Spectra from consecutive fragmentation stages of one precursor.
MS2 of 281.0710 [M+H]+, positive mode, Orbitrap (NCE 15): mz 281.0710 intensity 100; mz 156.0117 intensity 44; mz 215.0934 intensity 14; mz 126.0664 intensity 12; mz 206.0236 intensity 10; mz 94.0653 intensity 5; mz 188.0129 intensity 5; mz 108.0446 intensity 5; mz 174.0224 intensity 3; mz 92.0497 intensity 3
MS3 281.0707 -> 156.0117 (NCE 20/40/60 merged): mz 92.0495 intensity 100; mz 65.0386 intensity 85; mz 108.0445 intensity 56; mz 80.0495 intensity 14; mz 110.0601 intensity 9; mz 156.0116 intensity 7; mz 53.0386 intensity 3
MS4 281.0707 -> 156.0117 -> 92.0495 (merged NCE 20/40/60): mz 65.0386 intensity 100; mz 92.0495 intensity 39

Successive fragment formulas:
C11H13N4O3S+ -(C5H7N3O)-> C6H6NO2S+ -(O2S)-> C6H6N+
{"formula": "C11H12N4O3S", "smiles": "COc1cnc(NS(=O)(=O)c2ccc(N)cc2)nc1", "name": "sulfameter"}
